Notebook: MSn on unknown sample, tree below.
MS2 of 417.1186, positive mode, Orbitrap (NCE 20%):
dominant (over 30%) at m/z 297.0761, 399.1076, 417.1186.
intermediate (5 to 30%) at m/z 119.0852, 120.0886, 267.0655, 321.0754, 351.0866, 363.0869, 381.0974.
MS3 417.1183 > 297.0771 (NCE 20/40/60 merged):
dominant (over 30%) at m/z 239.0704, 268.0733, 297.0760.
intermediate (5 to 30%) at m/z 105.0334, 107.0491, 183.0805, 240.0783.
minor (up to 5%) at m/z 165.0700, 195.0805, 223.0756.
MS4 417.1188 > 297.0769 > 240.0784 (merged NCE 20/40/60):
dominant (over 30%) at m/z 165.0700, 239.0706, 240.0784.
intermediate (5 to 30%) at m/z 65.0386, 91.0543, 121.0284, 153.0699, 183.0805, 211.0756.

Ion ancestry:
C21H21O9+ -(C4H8O4)-> C17H13O5+ -(C2HO2)-> C15H12O3+
ADDUCT	[M+H]+
FORMULA	C21H20O9
CLASS	Isoflavonoids / Isoflavonoid C-glycosides
NP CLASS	Shikimates and Phenylpropanoids; Isoflavonoids; Isoflavones
SMILES	O=c1c(-c2ccc(O)cc2)coc2c(C3OC(CO)C(O)C(O)C3O)c(O)ccc12
NAME	Puerarin
